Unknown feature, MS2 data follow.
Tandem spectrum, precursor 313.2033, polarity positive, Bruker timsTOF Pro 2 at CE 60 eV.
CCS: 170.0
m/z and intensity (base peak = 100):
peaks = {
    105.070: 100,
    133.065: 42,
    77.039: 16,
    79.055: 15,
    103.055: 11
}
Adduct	[M+H]+
Formula	C18H24N4O
Groups	amide, tertiary amine, benzene ring, piperazine, imidazole
Smiles	c1cc(C)c(C(=O)N2CCN(CC)C(c3ncc[nH]3)C2)c(C)c1
